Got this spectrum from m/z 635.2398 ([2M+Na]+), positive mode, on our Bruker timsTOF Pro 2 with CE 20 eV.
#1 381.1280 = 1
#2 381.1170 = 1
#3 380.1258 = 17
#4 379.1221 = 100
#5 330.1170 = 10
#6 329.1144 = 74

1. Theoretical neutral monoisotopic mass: 306.1249
2. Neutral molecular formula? C12H22N2O5S
